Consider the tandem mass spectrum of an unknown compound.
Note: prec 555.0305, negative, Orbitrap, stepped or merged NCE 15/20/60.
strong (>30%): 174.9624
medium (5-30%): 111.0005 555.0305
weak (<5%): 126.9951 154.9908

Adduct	[M+Cl]-
Fragments	174.9624 C6H4ClO2S-; 111.0005 C6H4Cl-
Formula	C20H17ClF4N4O4S
Rdbe	12
Groups	amide, sulfonamide, benzene ring, trifluoromethyl, aryl fluoride, aryl chloride
Smiles	NC(=O)C(CCC(F)(F)F)N(Cc1ccc(-c2ncon2)cc1F)S(=O)(=O)c1ccc(Cl)cc1
Name	Avagacestat
